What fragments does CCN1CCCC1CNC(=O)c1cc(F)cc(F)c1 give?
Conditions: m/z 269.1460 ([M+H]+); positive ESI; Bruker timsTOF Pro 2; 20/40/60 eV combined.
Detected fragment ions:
269.1465 100 C14H19F2N2O+
141.0152 26 C7H3F2O+
113.0201 22 C6H3F2+
112.1124 36 C7H14N+
98.0967 9 C6H12N+
84.0808 14 C5H10N+
Ion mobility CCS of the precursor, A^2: 160.0
